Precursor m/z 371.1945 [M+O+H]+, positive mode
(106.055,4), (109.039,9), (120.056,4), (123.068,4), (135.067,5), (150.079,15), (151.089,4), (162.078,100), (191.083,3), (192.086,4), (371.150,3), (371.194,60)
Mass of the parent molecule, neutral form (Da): 354.1917
What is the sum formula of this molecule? C17H22N8O
SMILES: Cc1nnc2ccc(NCC3CCC(=O)N(C)C3c3cnn(C)c3)nn12
Instrument: Bruker timsTOF Pro 2
Which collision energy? stepped 20/40/60 eV
Collision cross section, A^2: 193.6
